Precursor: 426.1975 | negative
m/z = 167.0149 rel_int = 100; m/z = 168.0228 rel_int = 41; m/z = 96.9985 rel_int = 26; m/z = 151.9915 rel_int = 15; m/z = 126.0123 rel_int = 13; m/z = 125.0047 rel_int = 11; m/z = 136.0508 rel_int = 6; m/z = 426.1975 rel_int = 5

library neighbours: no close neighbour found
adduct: [M-H]-
formula: C22H29N5O2S
groups: amide; tertiary amine; thioether; benzene ring; piperazine
smiles: CC(=O)Nc1ccc(SCCCC(=O)N2CCN(CCc3ccccc3)CC2)nn1
instrument: Orbitrap ID-X
collision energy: NCE 45%
